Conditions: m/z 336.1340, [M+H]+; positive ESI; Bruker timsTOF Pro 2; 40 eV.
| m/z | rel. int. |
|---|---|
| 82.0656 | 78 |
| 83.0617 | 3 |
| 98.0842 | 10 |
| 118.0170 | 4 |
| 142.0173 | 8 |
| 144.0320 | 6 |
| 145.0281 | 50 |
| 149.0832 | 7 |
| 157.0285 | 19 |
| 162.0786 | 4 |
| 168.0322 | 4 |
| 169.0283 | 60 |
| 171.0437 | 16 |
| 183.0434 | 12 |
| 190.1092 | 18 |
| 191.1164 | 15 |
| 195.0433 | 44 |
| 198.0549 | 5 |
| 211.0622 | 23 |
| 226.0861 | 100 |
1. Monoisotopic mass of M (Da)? 335.1261
2. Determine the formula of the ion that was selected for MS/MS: C14H19ClN7O+
3. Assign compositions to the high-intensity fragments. 226.0861 C9H13ClN5+; 195.0433 C8H8ClN4+; 169.0283 C6H6ClN4+; 145.0281 C4H6ClN4+; 82.0656 C5H8N+
4. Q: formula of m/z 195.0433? C8H8ClN4+
5. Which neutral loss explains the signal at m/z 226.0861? C5H6N2O
6. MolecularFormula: C14H18ClN7O
7. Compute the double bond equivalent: 9
8. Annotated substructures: tertiary amine; piperazine; pyrimidine; aryl chloride
9. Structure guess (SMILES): CN1CCN(c2ncnc(N)c2Cl)CC1c1nc(C2CC2)no1
